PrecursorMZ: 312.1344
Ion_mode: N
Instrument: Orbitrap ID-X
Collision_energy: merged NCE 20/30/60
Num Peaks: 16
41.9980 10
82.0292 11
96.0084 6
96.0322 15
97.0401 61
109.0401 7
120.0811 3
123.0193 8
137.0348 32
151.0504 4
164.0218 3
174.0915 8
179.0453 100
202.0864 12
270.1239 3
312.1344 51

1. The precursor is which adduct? [M-H]-
2. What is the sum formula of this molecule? C17H19N3O3
3. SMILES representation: CCc1ccc(N2CC(C(=O)Nc3cc(C)on3)CC2=O)cc1
